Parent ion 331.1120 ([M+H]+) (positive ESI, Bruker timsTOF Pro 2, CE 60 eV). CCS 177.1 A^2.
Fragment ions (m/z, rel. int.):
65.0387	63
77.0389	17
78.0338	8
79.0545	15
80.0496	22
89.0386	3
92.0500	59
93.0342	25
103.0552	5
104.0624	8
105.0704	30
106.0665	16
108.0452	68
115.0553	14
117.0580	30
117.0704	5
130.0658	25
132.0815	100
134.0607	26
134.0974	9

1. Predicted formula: C17H18N2O3S
2. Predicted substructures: amide; aniline nitrogen; sulfonamide; benzene ring
3. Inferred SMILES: c1cc(S(=O)(=O)N2CCCc3ccccc32)ccc1NC(C)=O
